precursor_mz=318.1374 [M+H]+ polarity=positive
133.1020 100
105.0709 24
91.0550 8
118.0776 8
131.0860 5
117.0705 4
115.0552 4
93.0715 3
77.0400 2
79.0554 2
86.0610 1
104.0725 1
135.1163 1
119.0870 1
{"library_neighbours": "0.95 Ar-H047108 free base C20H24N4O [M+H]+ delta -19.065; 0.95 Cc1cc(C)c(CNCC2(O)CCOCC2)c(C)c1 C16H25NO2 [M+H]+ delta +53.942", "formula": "C14H23NO5S", "diagnostic_ions": "77.0400 = phenyl", "groups": "alcohol; sulfonamide; benzene ring", "smiles": "C(NS(=O)(=O)c1c(C)c(C)cc(C)c1C)C(O)(CO)CO", "instrument": "Bruker timsTOF Pro 2", "collision_energy": "40 eV", "ccs": "172.0"}
